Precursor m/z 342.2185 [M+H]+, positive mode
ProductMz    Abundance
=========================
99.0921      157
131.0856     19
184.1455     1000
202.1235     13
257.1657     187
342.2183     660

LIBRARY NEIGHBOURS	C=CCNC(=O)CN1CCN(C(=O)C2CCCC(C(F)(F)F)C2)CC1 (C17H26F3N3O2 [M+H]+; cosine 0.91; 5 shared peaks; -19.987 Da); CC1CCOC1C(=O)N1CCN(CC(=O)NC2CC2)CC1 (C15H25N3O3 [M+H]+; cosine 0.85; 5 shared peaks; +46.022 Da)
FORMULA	C20H27N3O2
FRAGMENTS	257.1657 C16H21N2O+, 184.1455 C9H18N3O+, 99.0921 C5H11N2+
SMILES	O=C(CN1CCN(C(=O)Cc2ccc3c(c2)CCC3)CC1)NC1CC1
NAME	N-cyclopropyl-2-{4-[2-(2,3-dihydro-1H-inden-5-yl)acetyl]piperazin-1-yl}acetamide
INSTRUMENT	Bruker timsTOF Pro 2
COLLISION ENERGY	20 eV
CCS	189.2
